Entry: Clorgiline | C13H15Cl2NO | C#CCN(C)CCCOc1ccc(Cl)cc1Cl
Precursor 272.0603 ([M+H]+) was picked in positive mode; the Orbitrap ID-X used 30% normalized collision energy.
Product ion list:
strong (>30%): 70.065 [C4H8N+] 82.065 [C5H8N+] 110.096 [C7H12N+] 272.061 [C13H16Cl2NO+]
medium (5-30%): 44.050 [C2H6N+] 68.049 [C4H6N+] 84.081 [C5H10N+] 174.972 [C7H5Cl2O+] 232.030 [C10H12Cl2NO+]
weak (<5%): 42.034 [C2H4N+] 57.057 [C3H7N+] 58.065 [C3H8N+] 94.065 [C6H8N+] 96.081 [C6H10N+] 168.034 203.003 [C9H9Cl2O+]
